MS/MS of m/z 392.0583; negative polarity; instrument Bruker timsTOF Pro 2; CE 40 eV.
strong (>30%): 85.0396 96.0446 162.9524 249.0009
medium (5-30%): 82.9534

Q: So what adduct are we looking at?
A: [M+HCOO]-
Q: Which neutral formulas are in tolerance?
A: C13H16ClFN3O3P (-0.3 ppm), C14H16Cl2FN3O2 (-0.8 ppm), C10H8F3N7O4 (+3.2 ppm), C10H9ClF3N9 (-5.9 ppm), C10H14ClN7O3S (+9.7 ppm); 104 CHNOPSFCl formulas within 10 ppm
Q: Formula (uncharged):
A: C14H16Cl2FN3O2
Q: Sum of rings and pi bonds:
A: 7
Q: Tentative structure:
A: CC(NC(=O)NC1CC(=O)N(C)C1)c1cc(F)c(Cl)cc1Cl
Q: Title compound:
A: 1-[1-(2,4-dichloro-5-fluorophenyl)ethyl]-3-[(3S)-1-methyl-5-oxopyrrolidin-3-yl]urea
